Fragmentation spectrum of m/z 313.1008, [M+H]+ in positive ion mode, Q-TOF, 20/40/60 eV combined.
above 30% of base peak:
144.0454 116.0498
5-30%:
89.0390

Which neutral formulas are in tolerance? C17H16N2O2S (+0.9 ppm), C14H14F2N2O4 (+4.4 ppm), C14H18Cl2N4 (+8.6 ppm); 58 CHNOPSFCl formulas within 10 ppm
What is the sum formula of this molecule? C17H16N2O2S
Main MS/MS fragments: 144.0454 C9H6NO+; 116.0498 C8H6N+; 89.0390 C7H5+
Which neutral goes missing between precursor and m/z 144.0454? C8H11NOS
Structure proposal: COc1cc(SC)ccc1NC(=O)c1cccc2cc[nH]c12
